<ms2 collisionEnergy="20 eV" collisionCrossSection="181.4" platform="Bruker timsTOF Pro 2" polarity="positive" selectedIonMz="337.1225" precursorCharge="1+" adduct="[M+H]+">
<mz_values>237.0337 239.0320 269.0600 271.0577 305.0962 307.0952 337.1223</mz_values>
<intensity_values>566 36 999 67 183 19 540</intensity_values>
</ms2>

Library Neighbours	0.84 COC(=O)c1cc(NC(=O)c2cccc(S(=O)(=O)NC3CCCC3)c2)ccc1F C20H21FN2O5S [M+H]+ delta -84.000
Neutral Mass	336.1144
Candidate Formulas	C16H20N2O4S (+2.5 ppm), C19H17ClN4 (+3.1 ppm), C11H18ClF5N4 (+3.6 ppm), C18H18F2O4 (-6.2 ppm), C9H12F4N10 (-9.0 ppm); 79 CHNOPSFCl formulas within 10 ppm
Formula	C16H20N2O4S
Precursor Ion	C16H21N2O4S+
Neutral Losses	CH4O (methanol) to 305.0962
Rdbe	8
Smiles	COCc1nc(OC)c2c(C)c(C(=O)OC3CCCC3)sc2n1
